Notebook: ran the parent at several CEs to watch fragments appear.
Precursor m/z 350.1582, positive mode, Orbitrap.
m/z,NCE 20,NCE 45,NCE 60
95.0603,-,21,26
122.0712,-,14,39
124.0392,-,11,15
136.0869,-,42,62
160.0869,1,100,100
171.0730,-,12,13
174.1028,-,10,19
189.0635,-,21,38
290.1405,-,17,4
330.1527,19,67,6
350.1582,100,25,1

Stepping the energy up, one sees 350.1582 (C17H19F3N5+) lose its lead to 160.0869 (C9H10N3+).
adduct: [M+H]+
formula: C17H18F3N5
smiles: Cc1ccnc(N2CC3CN(c4ccc(C(F)(F)F)nc4)CC3C2)n1
